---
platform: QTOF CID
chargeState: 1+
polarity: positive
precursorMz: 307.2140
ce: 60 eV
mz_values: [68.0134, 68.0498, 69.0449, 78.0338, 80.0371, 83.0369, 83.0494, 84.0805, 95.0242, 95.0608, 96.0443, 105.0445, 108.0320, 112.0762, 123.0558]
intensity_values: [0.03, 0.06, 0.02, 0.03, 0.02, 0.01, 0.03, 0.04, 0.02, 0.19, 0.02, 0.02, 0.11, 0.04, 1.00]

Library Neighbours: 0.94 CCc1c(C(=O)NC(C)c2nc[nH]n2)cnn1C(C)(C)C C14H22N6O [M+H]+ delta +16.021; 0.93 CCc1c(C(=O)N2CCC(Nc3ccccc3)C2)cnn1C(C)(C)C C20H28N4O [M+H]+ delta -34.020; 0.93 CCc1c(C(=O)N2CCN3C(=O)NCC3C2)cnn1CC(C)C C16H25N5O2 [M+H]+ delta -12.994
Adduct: [M+H]+
Candidate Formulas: C15H31ClN2O2 (-2.2 ppm), C16H26N4O2 (+3.7 ppm), C16H34OS2 (+5.3 ppm), C13H30N4O2S (-7.3 ppm); 12 CHNOPSFCl formulas within 10 ppm
Formula: C16H26N4O2
Fragments: 123.0558 C6H7N2O+; 108.0320 C5H4N2O+; 95.0608 C5H7N2+; 84.0805 C5H10N+; 68.0498 C4H6N+
Rdbe: 6
Name: (3S,4S)-1-[5-ethyl-1-(2-methylpropyl)-1H-pyrazole-4-carbonyl]-4-methylpyrrolidine-3-carboxamide
Smiles: CCc1c(C(=O)N2CC(C)C(C(N)=O)C2)cnn1CC(C)C
